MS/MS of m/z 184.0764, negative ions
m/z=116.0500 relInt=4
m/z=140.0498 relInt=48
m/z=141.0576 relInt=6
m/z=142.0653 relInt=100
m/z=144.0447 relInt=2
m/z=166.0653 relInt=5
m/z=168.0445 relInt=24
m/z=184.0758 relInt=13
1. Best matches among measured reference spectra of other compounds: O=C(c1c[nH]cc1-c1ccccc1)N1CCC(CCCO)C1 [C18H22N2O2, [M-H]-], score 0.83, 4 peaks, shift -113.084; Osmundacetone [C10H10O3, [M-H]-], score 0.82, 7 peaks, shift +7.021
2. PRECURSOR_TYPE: [M-H]-
3. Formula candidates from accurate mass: C12H11NO (-2.1 ppm), C4H13ClFN5 (-3.6 ppm), C7H11F4N (+4.9 ppm)
4. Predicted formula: C12H11NO
5. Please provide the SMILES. c1(C=CC(C)=O)c[nH]c2ccccc12
6. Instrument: Orbitrap ID-X
7. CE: NCE 60
